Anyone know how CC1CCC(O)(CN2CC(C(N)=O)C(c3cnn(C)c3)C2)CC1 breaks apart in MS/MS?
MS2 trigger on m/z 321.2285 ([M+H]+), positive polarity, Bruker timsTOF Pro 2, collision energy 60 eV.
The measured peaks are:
# Tall [above 30% of base peak]
95.062 [C5H7N2+] 109.078 [C6H9N2+] 121.077 [C7H9N2+] 133.077 [C8H9N2+]
# Medium [5-30%]
81.070 [C6H9+] 94.066 [C6H8N+] 135.092 [C8H11N2+] 136.089 [C7H10N3+]
